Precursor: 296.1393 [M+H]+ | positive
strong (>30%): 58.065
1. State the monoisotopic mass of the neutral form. 295.1321
2. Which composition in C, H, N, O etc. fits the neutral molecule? C17H17N3O2
3. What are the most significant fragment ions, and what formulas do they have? 58.065 C3H8N+
4. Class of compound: Organoheterocyclic compounds > Quinolines and derivatives > Benzoquinolines
5. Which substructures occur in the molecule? amide, tertiary amine, benzene ring, pyridine
6. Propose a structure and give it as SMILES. [nH]1c(=O)c2ccccc2c2cc(NC(=O)CN(C)C)ccc12
7. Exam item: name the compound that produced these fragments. PJ34
8. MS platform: Orbitrap ID-X
9. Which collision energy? NCE 30%
